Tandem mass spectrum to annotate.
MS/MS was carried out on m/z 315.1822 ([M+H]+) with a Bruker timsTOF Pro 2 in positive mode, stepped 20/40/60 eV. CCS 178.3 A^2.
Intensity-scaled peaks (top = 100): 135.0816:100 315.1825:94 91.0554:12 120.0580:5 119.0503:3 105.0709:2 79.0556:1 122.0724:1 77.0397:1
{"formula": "C17H22N4O2", "smiles": "COc1ccc(CN(C)C(=O)C2CCc3nncn3C2)cc1C"}
